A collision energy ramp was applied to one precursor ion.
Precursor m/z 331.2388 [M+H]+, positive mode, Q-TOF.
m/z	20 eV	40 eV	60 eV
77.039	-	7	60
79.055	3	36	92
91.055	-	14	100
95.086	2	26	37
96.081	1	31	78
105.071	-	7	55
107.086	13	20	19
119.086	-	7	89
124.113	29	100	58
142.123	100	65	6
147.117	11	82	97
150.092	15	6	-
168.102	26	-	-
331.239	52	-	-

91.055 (C7H7+) becomes the base peak at high energy, while 142.123 (C8H16NO+) holds that role at low energy.
Question: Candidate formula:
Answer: C20H30N2O2
Question: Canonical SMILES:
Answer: C1(O)CCN(C(=O)NCCc2c(C)cc(C)cc2C)C2(CCC2)C1
